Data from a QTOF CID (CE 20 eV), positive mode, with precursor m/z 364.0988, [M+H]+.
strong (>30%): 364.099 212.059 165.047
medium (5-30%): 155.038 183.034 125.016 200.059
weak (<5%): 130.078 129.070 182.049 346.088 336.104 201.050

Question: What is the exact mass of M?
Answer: 363.0905
Question: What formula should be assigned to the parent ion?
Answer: C18H20Cl2N3O+
Question: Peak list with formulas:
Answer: 212.059 C9H11ClN3O+, 200.059 C8H11ClN3O+, 182.049 C8H9ClN3+, 165.047 C10H10Cl+, 155.038 C7H8ClN2+, 130.078 C10H10+, 129.070 C10H9+, 125.016 C7H6Cl+
Question: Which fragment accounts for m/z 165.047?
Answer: C10H10Cl+
Question: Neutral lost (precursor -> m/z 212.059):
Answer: C9H9Cl
Question: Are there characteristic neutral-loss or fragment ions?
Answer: 125.016 = chlorobenzyl
Question: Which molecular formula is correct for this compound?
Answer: C18H19Cl2N3O
Question: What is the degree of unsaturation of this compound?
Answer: 10
Question: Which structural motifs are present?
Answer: amide; benzene ring; pyrimidine; aryl chloride
Question: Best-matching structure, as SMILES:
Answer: CC(C)c1ncc(Cl)c(C(=O)N2CC(Cc3ccccc3Cl)C2)n1
